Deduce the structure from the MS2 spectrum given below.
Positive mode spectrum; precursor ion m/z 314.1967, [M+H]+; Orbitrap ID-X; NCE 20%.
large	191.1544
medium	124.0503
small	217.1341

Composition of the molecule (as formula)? C17H23N5O. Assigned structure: Cc1cccc(N2CCN(C(=O)Nc3cnn(C)c3)CC2)c1C.
